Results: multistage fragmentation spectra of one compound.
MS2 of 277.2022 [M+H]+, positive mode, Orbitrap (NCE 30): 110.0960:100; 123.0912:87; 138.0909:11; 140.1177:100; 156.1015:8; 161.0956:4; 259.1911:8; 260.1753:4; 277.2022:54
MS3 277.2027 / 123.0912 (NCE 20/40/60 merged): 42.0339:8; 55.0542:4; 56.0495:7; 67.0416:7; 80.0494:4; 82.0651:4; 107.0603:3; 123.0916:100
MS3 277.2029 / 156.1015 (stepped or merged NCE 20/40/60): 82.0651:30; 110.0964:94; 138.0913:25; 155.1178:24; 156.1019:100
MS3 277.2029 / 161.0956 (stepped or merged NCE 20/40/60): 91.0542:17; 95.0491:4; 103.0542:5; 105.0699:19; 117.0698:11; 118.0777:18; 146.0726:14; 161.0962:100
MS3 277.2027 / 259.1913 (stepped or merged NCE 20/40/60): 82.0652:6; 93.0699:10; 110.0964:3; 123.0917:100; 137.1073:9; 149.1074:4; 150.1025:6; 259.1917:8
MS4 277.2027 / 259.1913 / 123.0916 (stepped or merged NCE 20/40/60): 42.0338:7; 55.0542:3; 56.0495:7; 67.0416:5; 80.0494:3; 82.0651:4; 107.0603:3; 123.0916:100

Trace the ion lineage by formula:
C15H25N4O+, minus C8H14N2O gives C7H11N2+
C15H25N4O+, minus H2O gives C15H23N4+, minus C8H12N2 gives C7H11N2+
formula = C15H24N4O
smiles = Cc1cc(CCNC(=O)C23CCCC2NCC3)nn1C
name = rac-(3aR,6aS)-N-[2-(1,5-dimethyl-1H-pyrazol-3-yl)ethyl]-octahydrocyclopenta[b]pyrrole-3a-carboxamide
